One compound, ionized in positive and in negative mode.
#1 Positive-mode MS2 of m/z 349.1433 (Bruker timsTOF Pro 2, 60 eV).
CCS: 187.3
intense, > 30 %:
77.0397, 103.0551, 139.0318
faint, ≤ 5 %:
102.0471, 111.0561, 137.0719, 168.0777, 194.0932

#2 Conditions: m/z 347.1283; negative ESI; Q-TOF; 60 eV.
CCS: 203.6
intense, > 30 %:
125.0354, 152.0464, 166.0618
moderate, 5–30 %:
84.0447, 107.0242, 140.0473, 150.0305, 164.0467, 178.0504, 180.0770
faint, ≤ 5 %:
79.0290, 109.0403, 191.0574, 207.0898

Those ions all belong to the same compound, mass 348.1360 from 349.1433 as [M+H]+, 348.1356 from 347.1283 as [M-H]-.
{"formula": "C17H21ClN4O2", "fragments": "from the [M-H]- precursor, 166.0618 C7H8N3O2-; 152.0464 C6H6N3O2-; 140.0473 C5H6N3O2-; 125.0354 C5H5N2O2-; 107.0242 C5H3N2O-", "smiles": "CC(c1ccccc1Cl)N1CCN(c2cc(=O)n(C)c(=O)[nH]2)CC1", "name": "6-{4-[1-(2-chlorophenyl)ethyl]piperazin-1-yl}-3-methyl-1,2,3,4-tetrahydropyrimidine-2,4-dione"}
